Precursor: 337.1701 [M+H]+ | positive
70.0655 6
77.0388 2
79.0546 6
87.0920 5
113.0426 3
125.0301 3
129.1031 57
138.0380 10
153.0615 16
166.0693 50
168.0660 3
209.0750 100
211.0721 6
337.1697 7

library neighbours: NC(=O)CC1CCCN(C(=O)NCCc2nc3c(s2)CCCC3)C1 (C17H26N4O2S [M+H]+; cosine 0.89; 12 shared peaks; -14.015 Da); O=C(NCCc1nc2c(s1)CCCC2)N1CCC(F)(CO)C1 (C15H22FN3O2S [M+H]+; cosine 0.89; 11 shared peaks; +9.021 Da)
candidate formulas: C17H30Cl2O2 (+1.6 ppm), C14H18F2N8 (+1.7 ppm), C16H24N4O2S (+2.5 ppm), C13H28N4O2S2 (-7.6 ppm); 43 CHNOPSFCl formulas within 10 ppm
formula: C16H24N4O2S
smiles: CC(=O)NC1CCN(C(=O)NCCc2nc3c(s2)CCCC3)C1
instrument: Bruker timsTOF Pro 2
collision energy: 20/40/60 eV combined
ccs: 178.7
